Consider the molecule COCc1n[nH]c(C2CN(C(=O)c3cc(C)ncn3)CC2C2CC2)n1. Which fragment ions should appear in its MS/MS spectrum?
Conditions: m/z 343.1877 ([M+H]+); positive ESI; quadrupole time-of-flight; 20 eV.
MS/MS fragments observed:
ProductMz: 134.097; 146.098; 150.068; 162.104; 174.103; 194.130; 230.129; 257.140; 283.156; 311.162; 343.188
INTENSITY: 2; 2; 4; 6; 4; 12; 10; 2; 10; 26; 100
ann: -; -; C7H8N3O+; C9H12N3+; C10H12N3+; C10H16N3O+; C13H16N3O+; -; -; C16H19N6O+; C17H23N6O2+
